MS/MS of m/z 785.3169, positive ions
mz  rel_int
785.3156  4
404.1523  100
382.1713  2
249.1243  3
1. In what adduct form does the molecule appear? [2M+Na]+
2. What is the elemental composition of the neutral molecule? C20H23N5OS
3. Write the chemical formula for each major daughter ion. 404.1523 C20H23N5NaOS+
4. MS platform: Bruker timsTOF Pro 2
5. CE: 20/40/60 eV combined
